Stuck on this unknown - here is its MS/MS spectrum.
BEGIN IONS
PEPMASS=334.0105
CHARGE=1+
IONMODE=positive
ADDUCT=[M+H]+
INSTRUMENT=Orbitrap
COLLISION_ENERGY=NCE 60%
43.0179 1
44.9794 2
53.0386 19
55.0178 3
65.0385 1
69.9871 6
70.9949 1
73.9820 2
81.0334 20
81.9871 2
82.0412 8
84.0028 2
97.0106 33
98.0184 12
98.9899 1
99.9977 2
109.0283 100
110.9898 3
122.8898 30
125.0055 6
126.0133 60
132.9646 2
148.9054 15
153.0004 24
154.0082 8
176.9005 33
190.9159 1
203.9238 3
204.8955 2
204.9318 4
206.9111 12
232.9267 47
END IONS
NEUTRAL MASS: 333.0034
PRECURSOR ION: C12H17BrNO3S+
FRAGMENTS: 232.9267 C7H6BrO2S+, 126.0133 C6H6OS+, 97.0106 C5H5S+
FORMULA: C12H16BrNO3S
RDBE: 5
GROUPS: secondary amine; thiophene; aryl bromide
SMILES: Brc1sc(CNCC2CCOC2)c2c1OCCO2
